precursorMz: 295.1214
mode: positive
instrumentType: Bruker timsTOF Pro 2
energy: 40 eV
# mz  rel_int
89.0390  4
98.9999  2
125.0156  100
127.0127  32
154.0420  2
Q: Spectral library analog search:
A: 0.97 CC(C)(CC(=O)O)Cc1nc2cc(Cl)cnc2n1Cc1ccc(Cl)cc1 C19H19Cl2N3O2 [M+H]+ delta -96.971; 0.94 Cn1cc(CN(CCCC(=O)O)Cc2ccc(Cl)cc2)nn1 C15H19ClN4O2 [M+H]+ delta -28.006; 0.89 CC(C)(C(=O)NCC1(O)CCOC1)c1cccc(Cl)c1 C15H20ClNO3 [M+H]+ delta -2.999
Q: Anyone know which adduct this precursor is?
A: [M+H]+
Q: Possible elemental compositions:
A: C15H19ClN2O2 (+2.1 ppm), C13H15FN4O3 (+4.4 ppm), C9H14N10S (+6.0 ppm), C12H19FO7 (+9.0 ppm); 33 CHNOPSFCl formulas within 10 ppm
Q: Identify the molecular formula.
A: C15H19ClN2O2
Q: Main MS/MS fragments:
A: 125.0156 C7H6Cl+; 89.0390 C7H5+
Q: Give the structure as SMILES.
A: CC(C)NC(=O)C1CC(=O)N(Cc2ccccc2Cl)C1
